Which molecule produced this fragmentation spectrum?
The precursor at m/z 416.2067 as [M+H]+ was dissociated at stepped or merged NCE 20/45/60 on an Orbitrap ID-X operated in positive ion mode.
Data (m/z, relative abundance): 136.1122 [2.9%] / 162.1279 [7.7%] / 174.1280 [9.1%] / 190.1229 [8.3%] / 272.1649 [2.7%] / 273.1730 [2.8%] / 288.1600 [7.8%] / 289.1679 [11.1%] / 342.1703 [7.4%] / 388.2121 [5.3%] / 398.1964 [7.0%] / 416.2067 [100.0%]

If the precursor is [M+H]+, then M = 416.2067 - 1.0073 = 415.1994 Da.
Searched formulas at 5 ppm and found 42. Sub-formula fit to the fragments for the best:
C23H29NO6 -0.2 ppm, 100%
C16H29N7O4S -1.8 ppm, 100%
C17H30N5O5P +2.3 ppm, 100%
Coverage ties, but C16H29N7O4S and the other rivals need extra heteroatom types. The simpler C23H29NO6 is right (-0.2 ppm; RDBE 10).
Assigned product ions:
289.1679 C17H23NO3+, loss of C6H7O3
288.1600 C17H22NO3+, loss of C6H8O3
190.1229 C12H16NO+, loss of C11H14O5
174.1280 C12H16N+, loss of C11H14O6
162.1279 C11H16N+, loss of C12H14O6
Natural-product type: Alkaloids > Ornithine alkaloids
What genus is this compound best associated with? Stemona
Thus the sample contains Protostemotinine (C23H29NO6), drawn as COC1=C(C)C(=O)OC12C(=O)C(C)=C1CCCCN3C(C4CC(C)C(=O)O4)CCC132.
